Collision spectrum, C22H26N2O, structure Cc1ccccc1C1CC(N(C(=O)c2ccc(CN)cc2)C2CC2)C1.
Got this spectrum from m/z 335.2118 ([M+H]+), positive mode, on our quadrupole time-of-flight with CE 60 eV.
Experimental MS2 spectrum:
30-100%: 89.0393 91.0551 105.0344 105.0709 115.0555 128.0630 129.0707 130.0788 | 5-30%: 77.0394 106.0658 117.0709 134.0613
